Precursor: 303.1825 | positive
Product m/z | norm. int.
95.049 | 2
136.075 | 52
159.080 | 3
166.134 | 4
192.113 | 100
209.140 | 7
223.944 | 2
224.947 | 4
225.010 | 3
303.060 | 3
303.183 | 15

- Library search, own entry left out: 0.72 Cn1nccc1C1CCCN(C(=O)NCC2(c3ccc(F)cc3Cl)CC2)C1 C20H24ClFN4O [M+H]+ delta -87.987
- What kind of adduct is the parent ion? [M+H]+
- What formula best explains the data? C16H22N4O2
- Exercise: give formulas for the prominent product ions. 209.140 C10H17N4O+, 192.113 C10H14N3O+, 166.134 C9H16N3+, 136.075 C8H10NO+
- Neutral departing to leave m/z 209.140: C6H6O
- RDBE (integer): 8
- Putative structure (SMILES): Cc1cc(C2CCCN(C(=O)NCCc3ccco3)C2)n[nH]1
- Which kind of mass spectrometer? Orbitrap ID-X
- Collision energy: NCE 20%
